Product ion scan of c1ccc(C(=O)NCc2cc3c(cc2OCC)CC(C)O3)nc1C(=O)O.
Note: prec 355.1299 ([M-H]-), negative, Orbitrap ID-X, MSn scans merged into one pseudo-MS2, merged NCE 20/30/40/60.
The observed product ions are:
41.9984 100 CNO-
65.0396 3
78.0349 2 C5H4N-
121.0407 79 C6H5N2O-
133.0659 27 C9H9O-
143.0503 21 C10H7O-
146.0374 14 C9H6O2-
161.0607 74 C10H9O2-
176.0720 7 C10H10NO2-
193.0612 3
282.1008 60 C16H14N2O3-
283.1084 16 C16H15N2O3-
311.1396 84 C18H19N2O3-
355.1294 21 C19H19N2O5-
